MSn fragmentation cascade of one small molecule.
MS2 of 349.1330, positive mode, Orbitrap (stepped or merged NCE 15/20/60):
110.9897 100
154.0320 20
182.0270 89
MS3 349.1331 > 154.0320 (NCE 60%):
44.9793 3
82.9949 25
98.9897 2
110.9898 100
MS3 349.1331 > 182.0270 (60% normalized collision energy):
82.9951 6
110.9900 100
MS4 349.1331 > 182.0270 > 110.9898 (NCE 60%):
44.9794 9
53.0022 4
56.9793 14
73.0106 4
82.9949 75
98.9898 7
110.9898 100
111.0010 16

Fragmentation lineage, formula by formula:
C16H21N4O3S+ -(C9H13N3O2)-> C7H8NOS+
C16H21N4O3S+ -(C8H13N3O)-> C8H8NO2S+ -(C3H5NO)-> C5H3OS+
adduct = [M+H]+
formula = C16H20N4O3S
smiles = Cc1noc(C2CCN(C(=O)CN(C)C(=O)c3cccs3)CC2)n1
